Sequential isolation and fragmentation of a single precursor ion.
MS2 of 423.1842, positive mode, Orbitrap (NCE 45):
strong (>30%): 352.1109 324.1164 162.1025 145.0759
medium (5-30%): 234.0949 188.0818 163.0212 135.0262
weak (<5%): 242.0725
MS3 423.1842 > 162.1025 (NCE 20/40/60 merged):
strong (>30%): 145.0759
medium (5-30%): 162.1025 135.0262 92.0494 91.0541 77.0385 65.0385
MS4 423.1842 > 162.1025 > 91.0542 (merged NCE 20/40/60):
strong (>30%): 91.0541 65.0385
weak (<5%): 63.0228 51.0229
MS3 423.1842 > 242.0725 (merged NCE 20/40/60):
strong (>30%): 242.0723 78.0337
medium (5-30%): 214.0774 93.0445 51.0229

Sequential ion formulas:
C23H27N4O2S+ -(C14H15NO2S)-> C9H12N3+
Which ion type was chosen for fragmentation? [M+H]+
Which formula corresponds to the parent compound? C23H26N4O2S
Suggested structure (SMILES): Cn1c(CNC(=O)C2CCc3sc(C(=O)N4CCCC4)cc3C2)nc2ccccc21
